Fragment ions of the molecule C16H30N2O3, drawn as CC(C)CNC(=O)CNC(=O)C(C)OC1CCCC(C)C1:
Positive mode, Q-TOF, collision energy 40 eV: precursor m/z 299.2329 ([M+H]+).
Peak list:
m/z & Abund & assignment \\
131.118 & 100 & C6H15N2O+ \\
74.097 & 61 & C4H12N+ \\
97.102 & 27 & C7H13+ \\
102.055 & 26 & C4H8NO2+ \\
114.092 & 10 & C6H12NO+ \\
130.050 & 7 & C5H8NO3+ \\
157.134 & 7 & C8H17N2O+ \\
141.102 & 3 & C7H13N2O+ \\
86.097 & 3 & C5H12N+ \\
69.070 & 2 & C5H9+ \\
Collision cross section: 184.7
